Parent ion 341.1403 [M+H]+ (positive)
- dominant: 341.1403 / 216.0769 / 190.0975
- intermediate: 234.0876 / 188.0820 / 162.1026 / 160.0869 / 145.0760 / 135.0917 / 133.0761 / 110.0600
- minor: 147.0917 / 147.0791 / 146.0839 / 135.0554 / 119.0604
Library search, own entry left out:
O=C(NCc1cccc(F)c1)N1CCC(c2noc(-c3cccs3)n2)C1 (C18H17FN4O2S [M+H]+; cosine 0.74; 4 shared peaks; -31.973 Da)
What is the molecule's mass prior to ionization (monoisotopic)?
340.1336
Identify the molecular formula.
C18H17FN4O2
Product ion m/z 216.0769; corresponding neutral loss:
C7H8FN
Functional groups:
urea, benzene ring, pyridine, pyrimidine, aryl fluoride
What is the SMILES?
c12cc(C)ccn1c(=O)c(NC(=O)Nc1ccc(C)c(F)c1)c(C)n2
Instrument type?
Orbitrap ID-X
Which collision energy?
stepped or merged NCE 20/30/60
